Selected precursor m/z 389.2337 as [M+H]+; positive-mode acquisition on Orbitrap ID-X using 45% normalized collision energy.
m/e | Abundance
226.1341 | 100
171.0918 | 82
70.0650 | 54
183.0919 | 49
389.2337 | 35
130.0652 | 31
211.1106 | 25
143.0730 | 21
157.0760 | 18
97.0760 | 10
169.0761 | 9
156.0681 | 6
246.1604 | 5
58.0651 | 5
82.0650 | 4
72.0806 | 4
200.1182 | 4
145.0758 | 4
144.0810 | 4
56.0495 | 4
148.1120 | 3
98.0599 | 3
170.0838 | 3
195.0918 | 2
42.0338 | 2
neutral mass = 388.2263
precursor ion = C24H29N4O+
formula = C24H28N4O
groups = amide, tertiary amine, aniline nitrogen, benzene ring, pyridine, piperazine
smiles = Cc1cc(C)c(NC(=O)CN2CCN(c3ccnc4ccccc34)CC2)c(C)c1
